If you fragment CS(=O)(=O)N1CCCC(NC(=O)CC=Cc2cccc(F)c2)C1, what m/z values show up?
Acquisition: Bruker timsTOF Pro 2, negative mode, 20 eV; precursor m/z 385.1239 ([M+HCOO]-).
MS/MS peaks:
135.061:64 339.118:100
Ion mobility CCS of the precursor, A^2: 191.7
